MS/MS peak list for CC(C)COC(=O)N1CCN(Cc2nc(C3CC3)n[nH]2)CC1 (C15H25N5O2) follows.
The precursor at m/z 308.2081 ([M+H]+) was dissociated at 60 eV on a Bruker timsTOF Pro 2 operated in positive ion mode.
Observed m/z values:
Mass	68.050	70.066	82.066	83.061	84.069	87.092	97.076	99.092	110.071	122.072	143.082
INTENSITY	14	48	4	7	27	3	19	100	10	13	35
CCS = 184.2
